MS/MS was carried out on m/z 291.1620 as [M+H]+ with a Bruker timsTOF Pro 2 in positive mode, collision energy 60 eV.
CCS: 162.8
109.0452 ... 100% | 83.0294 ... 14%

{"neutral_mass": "290.1543", "candidate_formulas": "C15H19FN4O (+1.5 ppm), C12H20F2N4O2 (-2.4 ppm), C13H24FN2O2P (-4.2 ppm), C10H19F5N4 (+6.0 ppm), C14H23FO5 (+6.1 ppm); 16 CHNOPSFCl formulas within 10 ppm", "formula": "C15H19FN4O", "smiles": "CN(C)c1noc(CN(Cc2ccccc2F)C2CC2)n1", "name": "5-({cyclopropyl[(2-fluorophenyl)methyl]amino}methyl)-N,N-dimethyl-1,2,4-oxadiazol-3-amine"}
